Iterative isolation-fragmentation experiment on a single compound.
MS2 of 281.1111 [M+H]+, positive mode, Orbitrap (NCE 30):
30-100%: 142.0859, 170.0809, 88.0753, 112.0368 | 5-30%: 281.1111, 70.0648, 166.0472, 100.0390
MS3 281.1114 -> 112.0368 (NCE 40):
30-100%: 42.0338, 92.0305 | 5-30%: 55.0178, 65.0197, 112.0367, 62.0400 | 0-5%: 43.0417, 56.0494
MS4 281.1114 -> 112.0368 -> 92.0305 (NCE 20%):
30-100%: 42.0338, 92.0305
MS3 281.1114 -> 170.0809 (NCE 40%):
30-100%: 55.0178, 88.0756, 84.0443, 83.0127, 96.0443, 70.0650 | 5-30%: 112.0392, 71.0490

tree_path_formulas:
C11H16F3N2O3+ -(C8H11NO3)-> C3H5F3N+ -(FH)-> C3H4F2N+
C11H16F3N2O3+ -(C3H4F3N)-> C8H12NO3+
formula: C11H15F3N2O3
smiles: O=C1CC(C(=O)N2CC(CO)C2)CN1CC(F)(F)F
